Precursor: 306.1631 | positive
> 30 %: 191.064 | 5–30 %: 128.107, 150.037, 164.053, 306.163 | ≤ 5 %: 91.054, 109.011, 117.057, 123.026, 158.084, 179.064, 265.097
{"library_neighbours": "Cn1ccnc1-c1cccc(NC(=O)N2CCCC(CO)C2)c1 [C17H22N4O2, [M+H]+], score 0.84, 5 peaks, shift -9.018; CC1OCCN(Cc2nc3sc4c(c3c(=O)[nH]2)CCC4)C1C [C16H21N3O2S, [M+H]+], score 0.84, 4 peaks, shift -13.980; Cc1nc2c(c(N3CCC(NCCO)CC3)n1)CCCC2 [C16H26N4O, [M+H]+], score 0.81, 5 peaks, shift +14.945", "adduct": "[M+H]+", "candidate_formulas": "C15H25ClFNO2 (+0.1 ppm), C16H23N3OS (-1.2 ppm), C18H24ClNO (+3.9 ppm); 10 CHNOPSFCl formulas within 5 ppm", "formula": "C16H23N3OS", "fragments": "191.064 C10H11N2S+; 128.107 C7H14NO+", "rdbe": "7", "groups": "secondary amine, thiophene, pyrimidine", "smiles": "Cc1nc(C)c2c(C)c(CNCC3CCCCO3)sc2n1", "instrument": "Orbitrap ID-X", "collision_energy": "merged NCE 15/20/30/60"}
